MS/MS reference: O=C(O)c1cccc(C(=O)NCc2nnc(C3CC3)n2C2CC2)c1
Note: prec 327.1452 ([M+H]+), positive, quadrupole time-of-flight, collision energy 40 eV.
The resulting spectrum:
93.0453 4 C5H5N2+
94.0655 5 C6H8N+
121.0292 22 C7H5O2+
122.0724 6 C6H8N3+
134.0725 4 C7H8N3+
147.0797 3
149.0241 100 C8H5O3+
150.1033 4 C8H12N3+
161.0957 3
162.1034 22 C9H12N3+
189.0554 4
